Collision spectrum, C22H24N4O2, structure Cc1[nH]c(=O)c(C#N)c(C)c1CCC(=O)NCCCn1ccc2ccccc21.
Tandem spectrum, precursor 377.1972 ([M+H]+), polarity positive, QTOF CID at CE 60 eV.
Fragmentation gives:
Big peaks (above 30% of base peak): 132.0809 [C9H10N+] / 161.0713 [C9H9N2O+]
Mid-size peaks (5-30%): 106.0657 [C7H8N+] / 116.0498 [C8H6N+] / 117.0579 [C8H7N+] / 130.0656 [C9H8N+] / 133.0783 [C8H9N2+] / 143.0607 [C9H7N2+]
Ion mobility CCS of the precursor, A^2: 183.1
